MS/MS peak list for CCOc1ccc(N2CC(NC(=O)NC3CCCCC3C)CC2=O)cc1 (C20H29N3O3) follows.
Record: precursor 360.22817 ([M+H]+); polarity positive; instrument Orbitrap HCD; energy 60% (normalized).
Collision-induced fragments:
(204.10193, 100.0) <C12H14NO2+>, (176.07056, 26.9) <C10H10NO2+>, (148.07554, 20.0) <C9H10NO+>, (134.05988, 14.5) <C8H8NO+>, (108.04423, 13.8) <C6H6NO+>, (176.10704, 9.4) <C11H14NO+>, (136.07556, 9.1) <C8H10NO+>, (61.03953, 7.6) <CH5N2O+>
